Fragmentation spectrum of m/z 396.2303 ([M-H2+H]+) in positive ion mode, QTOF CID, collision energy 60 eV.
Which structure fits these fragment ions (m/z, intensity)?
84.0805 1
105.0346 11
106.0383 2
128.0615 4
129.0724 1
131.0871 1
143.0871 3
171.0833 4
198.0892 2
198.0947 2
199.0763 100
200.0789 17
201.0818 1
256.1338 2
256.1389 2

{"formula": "C23H31N3O3", "groups": "amide; tertiary amine; benzene ring; pyrrolidine; furan", "smiles": "Cc1oc(-c2ccccc2)c(C(=O)NCCCN2CCCC2C(=O)N(C)C)c1C"}
